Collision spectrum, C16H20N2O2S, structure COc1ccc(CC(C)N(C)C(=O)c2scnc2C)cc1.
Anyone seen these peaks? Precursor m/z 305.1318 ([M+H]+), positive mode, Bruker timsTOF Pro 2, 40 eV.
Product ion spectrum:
Mz = { 73.011, 91.055, 93.070, 99.014, 100.022, 109.065, 121.065, 126.001, 127.045, 149.096, 157.043 };
i = { 4, 11, 2, 2, 35, 2, 100, 13, 3, 26, 13 };
ann = ["", "C7H7+", "C7H9+", "C4H5NS+", "C4H6NS+", "C7H9O+", "C8H9O+", "C5H4NOS+", "", "C10H13O+", "C6H9N2OS+"]
Collision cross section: 170.0
